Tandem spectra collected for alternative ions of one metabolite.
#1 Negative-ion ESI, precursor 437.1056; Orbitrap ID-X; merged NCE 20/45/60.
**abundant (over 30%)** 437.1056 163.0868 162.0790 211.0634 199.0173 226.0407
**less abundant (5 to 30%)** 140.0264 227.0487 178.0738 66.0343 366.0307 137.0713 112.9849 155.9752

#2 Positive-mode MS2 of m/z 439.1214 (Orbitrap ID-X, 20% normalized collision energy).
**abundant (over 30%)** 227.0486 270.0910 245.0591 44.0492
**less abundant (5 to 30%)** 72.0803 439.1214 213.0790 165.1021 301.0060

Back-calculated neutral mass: 438.1129 from 437.1056 as [M-H]-; 438.1141 from 439.1214 as [M+H]+.
Q: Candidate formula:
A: C19H23ClN4O4S
Q: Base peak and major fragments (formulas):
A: from the [M-H]- precursor, 366.0307 C15H13ClN3O4S-; 66.0343 C4H4N-
Q: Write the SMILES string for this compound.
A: Cc1ccc(Cl)cc1NC(=O)CN(C)S(=O)(=O)c1c[nH]c(C(=O)N2CCCC2)c1
Q: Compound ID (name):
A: N-(5-CHLORO-2-METHYLPHENYL)-2-[N-METHYL5-(PYRROLIDINE-1-CARBONYL)-1H-PYRROLE-3-SULFONAMIDO]ACETAMIDE
